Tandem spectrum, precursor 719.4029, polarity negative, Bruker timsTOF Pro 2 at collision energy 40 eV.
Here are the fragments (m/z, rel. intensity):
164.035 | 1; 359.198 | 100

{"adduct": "[2M-H]-", "formula": "C20H28N2O4", "fragments": "359.198 C20H27N2O4-", "groups": "amide, pyridine, morpholine", "smiles": "Cc1cc(O)cc(=O)n1CC(=O)N1CC(C)(C)OC2(CC3CCC2C3)C1"}
